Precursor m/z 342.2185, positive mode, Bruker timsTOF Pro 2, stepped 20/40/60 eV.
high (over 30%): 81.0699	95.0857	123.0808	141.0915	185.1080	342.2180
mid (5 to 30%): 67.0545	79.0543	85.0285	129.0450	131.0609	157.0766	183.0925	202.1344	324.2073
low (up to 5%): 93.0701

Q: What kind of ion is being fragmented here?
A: [M+H]+
Q: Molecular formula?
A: C20H27N3O2
Q: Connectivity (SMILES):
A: O1C(C)CCC1CCC(=O)NC1CCN(c2ccc(C#N)cc2)CC1
